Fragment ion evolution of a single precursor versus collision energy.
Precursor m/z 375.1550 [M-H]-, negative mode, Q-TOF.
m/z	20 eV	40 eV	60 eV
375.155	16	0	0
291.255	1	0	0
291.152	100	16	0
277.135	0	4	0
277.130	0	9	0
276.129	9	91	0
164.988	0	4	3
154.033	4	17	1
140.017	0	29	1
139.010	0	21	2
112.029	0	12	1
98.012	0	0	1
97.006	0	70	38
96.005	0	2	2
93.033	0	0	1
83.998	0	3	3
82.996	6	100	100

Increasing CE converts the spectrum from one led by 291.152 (C16H20FN2O2-) to one led by 82.996 (C4H3S-).
1. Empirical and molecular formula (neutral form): C20H25FN2O2S
2. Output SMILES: CN(CC(=O)NC(CC(C)(C)C)c1ccc(F)cc1)C(=O)c1cccs1
